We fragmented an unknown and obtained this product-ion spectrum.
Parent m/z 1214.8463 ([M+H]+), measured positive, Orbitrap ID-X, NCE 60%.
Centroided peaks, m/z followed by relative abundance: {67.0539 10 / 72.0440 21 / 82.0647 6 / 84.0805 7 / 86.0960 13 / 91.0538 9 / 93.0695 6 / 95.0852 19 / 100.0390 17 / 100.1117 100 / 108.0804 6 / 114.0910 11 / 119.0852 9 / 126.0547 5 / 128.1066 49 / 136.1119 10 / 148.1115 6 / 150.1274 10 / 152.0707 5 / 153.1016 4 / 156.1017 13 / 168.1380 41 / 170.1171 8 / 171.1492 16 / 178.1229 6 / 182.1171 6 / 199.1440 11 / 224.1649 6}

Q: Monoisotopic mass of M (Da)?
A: 1213.8414
Q: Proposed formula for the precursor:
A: C63H112N11O12+
Q: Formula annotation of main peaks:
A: 95.0852 C7H11+; 86.0960 C5H12N+; 67.0539 C5H7+
Q: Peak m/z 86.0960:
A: C5H12N+
Q: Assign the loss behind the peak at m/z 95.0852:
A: C56H101N11O12
Q: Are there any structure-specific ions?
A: 86.0960 = leucine/isoleucine immonium
Q: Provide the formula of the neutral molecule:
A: C63H111N11O12
Q: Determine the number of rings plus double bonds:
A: 14
Q: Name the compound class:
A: Organic acids and derivatives > Peptidomimetics > Peptoid-peptide hybrids
Q: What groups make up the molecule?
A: lactam; alcohol
Q: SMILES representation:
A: C=CC=CCC(C)C(O)C1C(=O)NC(CC)C(=O)N(C)CC(=O)N(C)C(CC(C)C)C(=O)NC(C(C)C)C(=O)N(C)C(CC(C)C)C(=O)NC(C)C(=O)NC(C)C(=O)N(C)C(CC(C)C)C(=O)N(C)C(CC(C)C)C(=O)N(C)C(C(C)C)C(=O)N1C
Q: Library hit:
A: Voclosporin
